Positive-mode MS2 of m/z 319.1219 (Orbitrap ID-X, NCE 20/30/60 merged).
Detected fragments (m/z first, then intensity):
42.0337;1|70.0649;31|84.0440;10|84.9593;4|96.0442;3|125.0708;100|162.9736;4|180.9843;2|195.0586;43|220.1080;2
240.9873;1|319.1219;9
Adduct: [M+H]+
Formula: C15H18N4O2S
Precursor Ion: C15H19N4O2S+
Fragments: 195.0586 C9H11N2OS+; 125.0708 C6H9N2O+; 96.0442 C5H6NO+; 84.0440 C4H6NO+; 70.0649 C4H8N+
Rdbe: 9
Groups: urea; pyrrolidine; thiophene; pyrimidine
Smiles: C(=O)(Nc1cccs1)N1CCC(Oc2cc(C)nc(C)n2)C1
